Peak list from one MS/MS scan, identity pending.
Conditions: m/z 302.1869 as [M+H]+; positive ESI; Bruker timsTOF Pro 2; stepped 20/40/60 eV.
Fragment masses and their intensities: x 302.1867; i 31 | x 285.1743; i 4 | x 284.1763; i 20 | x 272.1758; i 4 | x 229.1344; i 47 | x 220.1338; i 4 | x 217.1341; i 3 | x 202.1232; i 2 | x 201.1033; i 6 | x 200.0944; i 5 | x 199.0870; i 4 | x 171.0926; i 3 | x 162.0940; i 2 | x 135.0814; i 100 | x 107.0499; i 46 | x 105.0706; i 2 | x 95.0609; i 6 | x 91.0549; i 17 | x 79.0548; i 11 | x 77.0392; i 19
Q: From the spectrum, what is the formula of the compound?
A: C17H23N3O2
Q: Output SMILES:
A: CCOc1cccc(CNC2CCOC2c2ccnn2C)c1
